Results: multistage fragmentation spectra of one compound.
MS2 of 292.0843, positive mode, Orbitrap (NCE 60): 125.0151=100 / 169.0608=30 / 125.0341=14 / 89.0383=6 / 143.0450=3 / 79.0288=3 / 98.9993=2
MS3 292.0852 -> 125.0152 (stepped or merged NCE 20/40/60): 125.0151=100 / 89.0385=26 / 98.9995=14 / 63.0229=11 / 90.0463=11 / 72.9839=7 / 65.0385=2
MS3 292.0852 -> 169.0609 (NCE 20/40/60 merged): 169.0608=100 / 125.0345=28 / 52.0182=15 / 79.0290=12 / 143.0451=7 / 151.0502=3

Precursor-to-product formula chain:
C14H15ClN3O2+ -(C7H9N3O2)-> C7H6Cl+
Q: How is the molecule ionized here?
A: [M+H]+
Q: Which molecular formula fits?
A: C14H14ClN3O2
Q: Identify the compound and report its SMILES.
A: O=C(NCc1ccc(Cl)cc1)c1cn2c(n1)COCC2
